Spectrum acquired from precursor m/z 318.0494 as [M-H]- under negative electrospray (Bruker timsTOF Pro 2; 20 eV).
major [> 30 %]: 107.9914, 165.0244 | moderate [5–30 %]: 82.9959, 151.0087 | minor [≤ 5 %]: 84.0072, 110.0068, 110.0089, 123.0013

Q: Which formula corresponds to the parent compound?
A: C13H13N5OS2
Q: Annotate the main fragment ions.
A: 165.0244 C6H5N4S-, 151.0087 C5H3N4S-, 82.9959 C4H3S-
Q: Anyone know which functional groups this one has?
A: amide; thiophene
Q: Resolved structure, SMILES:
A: O=C(Cn1nnc(-c2cccs2)n1)NCCc1cccs1
Q: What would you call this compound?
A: 2-[5-(thiophen-2-yl)-2H-1,2,3,4-tetrazol-2-yl]-N-[2-(thiophen-2-yl)ethyl]acetamide
